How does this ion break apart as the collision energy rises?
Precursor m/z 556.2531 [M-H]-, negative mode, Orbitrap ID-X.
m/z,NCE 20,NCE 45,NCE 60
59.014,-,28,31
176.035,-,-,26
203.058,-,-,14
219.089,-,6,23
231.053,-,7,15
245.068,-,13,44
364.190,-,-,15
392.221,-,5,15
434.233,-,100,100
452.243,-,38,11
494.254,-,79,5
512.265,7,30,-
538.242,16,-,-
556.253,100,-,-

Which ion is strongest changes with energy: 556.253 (C30H38NO9-) at the low end, 434.233 (C27H32NO4-) at the high end.
FRAGMENTS	538.242 C30H36NO8-, 512.265 C29H38NO7-, 494.254 C29H36NO6-, 452.243 C27H34NO5-, 434.233 C27H32NO4-, 392.221 C25H30NO3-, 364.190 C23H26NO3-, 203.058 C11H9NO3-
FORMULA	C30H39NO9
CLASS	Organic acids and derivatives > Carboxylic acids and derivatives > Amino acids, peptides, and analogues
SMILES	CC(=O)OC1CCC2(C)C(CCC(C)C23Cc2c(O)cc4c(c2O3)CN(C(CCC(=O)O)C(=O)O)C4=O)C1(C)C
